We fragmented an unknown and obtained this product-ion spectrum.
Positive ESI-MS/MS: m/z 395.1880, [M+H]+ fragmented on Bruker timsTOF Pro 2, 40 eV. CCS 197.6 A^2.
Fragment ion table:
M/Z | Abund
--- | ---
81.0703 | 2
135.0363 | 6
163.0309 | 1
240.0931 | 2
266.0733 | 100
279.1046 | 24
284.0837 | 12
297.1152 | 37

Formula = C22H23FN4O2
Smiles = CN(C(=O)c1nc(-c2ccccc2)n(-c2ccc(F)cc2)n1)C1CCC(O)CC1
